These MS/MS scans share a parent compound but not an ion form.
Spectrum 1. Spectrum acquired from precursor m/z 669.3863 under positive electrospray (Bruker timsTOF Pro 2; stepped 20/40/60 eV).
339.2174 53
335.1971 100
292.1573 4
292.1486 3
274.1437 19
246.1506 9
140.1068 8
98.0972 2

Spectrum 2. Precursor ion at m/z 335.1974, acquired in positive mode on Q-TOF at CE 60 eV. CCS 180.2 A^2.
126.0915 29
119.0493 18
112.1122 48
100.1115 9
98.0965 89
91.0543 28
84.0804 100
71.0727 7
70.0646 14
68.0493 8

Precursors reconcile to 334.1895 from 669.3863 as [2M+H]+; 334.1901 from 335.1974 as [M+H]+.
formula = C18H26N2O4
fragments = from the [2M+H]+ precursor, 335.1971 C18H27N2O4+, 274.1437 C16H20NO3+, 246.1506 C15H20NO2+, 140.1068 C8H14NO+
name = N-(2-hydroxyethyl)-2-{4-[2-(4-methylpiperidin-1-yl)-2-oxoethoxy]phenyl}acetamide
smiles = OCCNC(=O)Cc1ccc(OCC(=O)N2CCC(C)CC2)cc1
